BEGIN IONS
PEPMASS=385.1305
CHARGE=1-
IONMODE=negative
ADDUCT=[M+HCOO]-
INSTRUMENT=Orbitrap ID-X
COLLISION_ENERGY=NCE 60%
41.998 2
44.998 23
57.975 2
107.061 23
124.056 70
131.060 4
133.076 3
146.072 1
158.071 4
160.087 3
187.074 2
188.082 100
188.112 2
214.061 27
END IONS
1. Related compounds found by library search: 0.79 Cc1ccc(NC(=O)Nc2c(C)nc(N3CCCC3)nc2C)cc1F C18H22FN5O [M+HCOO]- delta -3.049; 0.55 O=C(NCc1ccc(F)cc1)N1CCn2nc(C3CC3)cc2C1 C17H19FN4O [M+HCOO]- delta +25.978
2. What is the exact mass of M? 340.1336
3. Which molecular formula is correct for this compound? C18H17FN4O2
4. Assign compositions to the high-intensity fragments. 214.061 C11H8N3O2-; 188.082 C10H10N3O-; 158.071 C9H8N3-; 133.076 C8H9N2-; 131.060 C8H7N2-; 124.056 C7H7FN-
5. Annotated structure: c12cc(C)ccn1c(=O)c(NC(=O)Nc1ccc(C)c(F)c1)c(C)n2
